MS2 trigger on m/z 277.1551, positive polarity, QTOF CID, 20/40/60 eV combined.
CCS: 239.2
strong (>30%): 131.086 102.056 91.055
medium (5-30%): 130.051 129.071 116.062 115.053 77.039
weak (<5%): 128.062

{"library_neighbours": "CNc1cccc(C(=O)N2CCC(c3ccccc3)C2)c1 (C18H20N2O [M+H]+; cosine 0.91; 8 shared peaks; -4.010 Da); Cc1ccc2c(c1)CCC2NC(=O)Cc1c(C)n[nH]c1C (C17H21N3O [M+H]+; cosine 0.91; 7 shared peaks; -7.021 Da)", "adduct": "[M+H]+", "neutral_mass": "276.1474", "formula": "C15H20N2O3", "fragments": "131.086 C10H11+; 130.051 C5H8NO3+; 115.053 C9H7+; 102.056 C4H8NO2+; 91.055 C7H7+", "smiles": "N(C)(CC(=O)NCC1(c2ccccc2)CC1)C(=O)OC"}
